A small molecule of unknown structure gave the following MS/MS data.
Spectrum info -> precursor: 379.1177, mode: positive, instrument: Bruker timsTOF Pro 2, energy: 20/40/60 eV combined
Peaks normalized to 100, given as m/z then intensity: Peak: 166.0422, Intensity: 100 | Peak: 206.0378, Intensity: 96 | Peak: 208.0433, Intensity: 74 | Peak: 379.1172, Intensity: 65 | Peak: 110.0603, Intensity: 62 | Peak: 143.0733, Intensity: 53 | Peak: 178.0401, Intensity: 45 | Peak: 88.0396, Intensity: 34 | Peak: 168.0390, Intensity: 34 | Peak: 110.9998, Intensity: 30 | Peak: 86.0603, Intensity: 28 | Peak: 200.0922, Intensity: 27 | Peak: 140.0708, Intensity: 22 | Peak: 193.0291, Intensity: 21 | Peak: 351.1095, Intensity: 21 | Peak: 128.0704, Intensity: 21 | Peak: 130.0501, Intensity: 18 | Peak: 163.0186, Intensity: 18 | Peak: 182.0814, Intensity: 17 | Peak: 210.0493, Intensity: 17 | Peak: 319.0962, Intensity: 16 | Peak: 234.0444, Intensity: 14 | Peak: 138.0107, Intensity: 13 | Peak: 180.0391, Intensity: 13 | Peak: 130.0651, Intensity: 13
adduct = [M+H]+
formula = C17H19ClN4O4
rdbe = 10
smiles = CCc1c(C(=O)N2CCOC(CC(=O)O)C2)nnn1-c1cccc(Cl)c1
